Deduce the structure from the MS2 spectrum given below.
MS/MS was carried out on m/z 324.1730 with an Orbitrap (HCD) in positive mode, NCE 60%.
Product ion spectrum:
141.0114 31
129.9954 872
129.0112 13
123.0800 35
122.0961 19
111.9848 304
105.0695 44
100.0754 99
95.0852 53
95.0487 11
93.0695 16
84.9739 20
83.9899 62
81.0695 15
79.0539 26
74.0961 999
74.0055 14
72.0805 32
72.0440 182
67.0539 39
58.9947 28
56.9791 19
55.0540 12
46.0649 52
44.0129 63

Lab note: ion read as [M+H]+, so M = 324.1730 - 1.0073 = 323.1657 Da.
Even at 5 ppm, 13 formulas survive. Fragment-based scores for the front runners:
C18H26ClNO2 +1.6 ppm, 55%
C9H22FN9OS +1.6 ppm, 72%
C17H26NO3P +2.1 ppm, 55%
C16H25N3O2S -3.2 ppm, 100%
Most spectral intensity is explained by C16H25N3O2S; it sits at -3.2 ppm with RDBE 6.
Given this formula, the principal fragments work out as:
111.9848 C4H2NOS+, loss of C12H24N2O
100.0754 C5H10NO+, loss of C11H16N2OS
74.0961 C4H12N+, loss of C12H14N2O2S
72.0440 C3H6NO+, loss of C13H20N2OS
44.0129 CH2NO+, loss of C15H24N2OS
Confirmed: CCN(CC)C(=O)CCC1CCN(C(=O)c2ccsn2)CC1 (C16H25N3O2S).
